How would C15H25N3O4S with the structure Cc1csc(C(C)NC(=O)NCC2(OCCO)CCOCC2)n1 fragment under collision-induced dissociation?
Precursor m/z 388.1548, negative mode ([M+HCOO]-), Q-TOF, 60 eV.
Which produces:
98.0064 100 = C4H4NS-; 112.0767 12 = C6H10NO-
108.0467 8 = C6H6NO-; 116.0350 4
111.0425 2
Ion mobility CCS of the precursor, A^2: 194.5
